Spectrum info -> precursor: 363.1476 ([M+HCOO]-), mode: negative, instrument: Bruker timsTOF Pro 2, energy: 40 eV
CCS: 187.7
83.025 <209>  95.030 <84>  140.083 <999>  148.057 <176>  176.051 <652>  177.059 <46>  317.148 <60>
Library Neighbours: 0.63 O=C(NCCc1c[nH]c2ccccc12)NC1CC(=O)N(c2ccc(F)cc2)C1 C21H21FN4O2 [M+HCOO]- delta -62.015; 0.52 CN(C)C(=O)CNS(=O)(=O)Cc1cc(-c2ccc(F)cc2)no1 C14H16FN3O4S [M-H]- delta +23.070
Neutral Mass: 318.1492
Formula: C16H19FN4O2
Smiles: C12CNC(=O)N1CCN(C(=O)NC1CC1c1ccc(F)cc1)C2
